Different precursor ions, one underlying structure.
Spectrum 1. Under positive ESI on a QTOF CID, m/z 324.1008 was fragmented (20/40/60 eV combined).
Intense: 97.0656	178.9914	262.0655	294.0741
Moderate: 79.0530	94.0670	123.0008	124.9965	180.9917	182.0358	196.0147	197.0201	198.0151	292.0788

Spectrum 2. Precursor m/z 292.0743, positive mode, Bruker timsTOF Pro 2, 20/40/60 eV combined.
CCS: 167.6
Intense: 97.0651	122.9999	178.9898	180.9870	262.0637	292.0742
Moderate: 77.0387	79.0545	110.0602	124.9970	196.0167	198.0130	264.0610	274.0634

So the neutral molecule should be 323.0935 from 324.1008 as [M+H]+, 323.0932 from 292.0743 as [M+H-CH3OH]+.
1. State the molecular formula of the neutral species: C16H18ClNO4
2. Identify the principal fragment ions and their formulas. from the [M+H-CH3OH]+ precursor, 262.0637 C14H13ClNO2+, 196.0167 C9H7ClNO2+, 178.9898 C9H4ClO2+, 122.9999 C7H4Cl+, 97.0651 C6H9O+
3. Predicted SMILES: COC1(CNC(=O)c2cc3cc(Cl)ccc3o2)CCOCC1
4. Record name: 5-chloro-N-[(4-methoxyoxan-4-yl)methyl]-1-benzofuran-2-carboxamide
